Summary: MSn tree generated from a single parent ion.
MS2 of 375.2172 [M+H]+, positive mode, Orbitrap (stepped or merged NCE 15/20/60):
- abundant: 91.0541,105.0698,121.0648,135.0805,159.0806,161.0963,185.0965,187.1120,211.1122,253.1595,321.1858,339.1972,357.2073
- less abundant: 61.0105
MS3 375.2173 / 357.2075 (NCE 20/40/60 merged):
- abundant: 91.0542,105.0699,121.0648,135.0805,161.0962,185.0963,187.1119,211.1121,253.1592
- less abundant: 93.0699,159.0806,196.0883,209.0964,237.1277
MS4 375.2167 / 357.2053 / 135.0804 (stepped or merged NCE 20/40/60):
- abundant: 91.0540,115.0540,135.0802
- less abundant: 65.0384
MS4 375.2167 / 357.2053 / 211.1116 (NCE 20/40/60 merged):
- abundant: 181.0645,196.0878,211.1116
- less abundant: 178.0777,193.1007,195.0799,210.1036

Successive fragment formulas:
C22H31O5+, minus H2O gives C22H29O4+, minus C13H18O3 gives C9H11O+
C22H31O5+, minus H2O gives C22H29O4+, minus C7H14O3 gives C15H15O+
- Which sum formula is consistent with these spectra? C22H30O5
- Suggested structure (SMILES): CC1CC2C(C(O)CC3(C)C2CCC3(O)C(=O)CO)C2(C)C=CC(=O)C=C12
- Proper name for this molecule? methylprednisolone
